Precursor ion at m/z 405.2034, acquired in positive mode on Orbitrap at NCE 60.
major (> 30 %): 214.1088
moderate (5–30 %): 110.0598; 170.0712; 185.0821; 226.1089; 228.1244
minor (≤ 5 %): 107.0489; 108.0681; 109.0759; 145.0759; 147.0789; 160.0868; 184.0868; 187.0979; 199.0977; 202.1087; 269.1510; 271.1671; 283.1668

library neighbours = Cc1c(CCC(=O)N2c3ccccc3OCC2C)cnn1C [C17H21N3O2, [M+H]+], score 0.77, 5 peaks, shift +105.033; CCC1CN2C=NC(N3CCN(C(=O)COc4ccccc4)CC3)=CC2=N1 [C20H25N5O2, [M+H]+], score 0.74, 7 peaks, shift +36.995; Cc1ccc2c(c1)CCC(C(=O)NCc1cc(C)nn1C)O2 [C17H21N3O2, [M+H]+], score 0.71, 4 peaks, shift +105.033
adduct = [M+H]+
formula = C22H24N6O2
fragments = 226.1089 C12H12N5+; 214.1088 C11H12N5+; 185.0821 C10H9N4+
rdbe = 14
smiles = c1(C)ccnc(Nc2ccc(N3CCN(C(=O)COc4ccccc4)CC3)nn2)c1
